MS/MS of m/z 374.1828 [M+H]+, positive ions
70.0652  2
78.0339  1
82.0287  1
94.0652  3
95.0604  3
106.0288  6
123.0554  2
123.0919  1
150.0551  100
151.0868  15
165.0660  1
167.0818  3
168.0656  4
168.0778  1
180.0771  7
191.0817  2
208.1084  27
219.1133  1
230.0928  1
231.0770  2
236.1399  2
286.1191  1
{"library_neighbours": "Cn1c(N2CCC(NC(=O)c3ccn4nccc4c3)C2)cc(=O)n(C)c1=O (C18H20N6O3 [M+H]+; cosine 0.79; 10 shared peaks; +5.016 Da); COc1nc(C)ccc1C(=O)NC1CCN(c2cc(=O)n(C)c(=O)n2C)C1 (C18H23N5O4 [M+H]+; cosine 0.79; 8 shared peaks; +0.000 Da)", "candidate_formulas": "C18H29ClFN3S (+0.1 ppm), C18H23N5O4 (+1.4 ppm), C14H27F3N3O3P (+3.5 ppm); 33 CHNOPSFCl formulas within 5 ppm", "formula": "C18H23N5O4", "rdbe": "10", "groups": "secondary amine, pyridine, pyrrolidine, pyrimidine", "smiles": "Cn1c(N2CCC(NCc3cc4c(cn3)OCCO4)C2)cc(=O)n(C)c1=O", "instrument": "Orbitrap ID-X", "collision_energy": "45% (normalized)"}
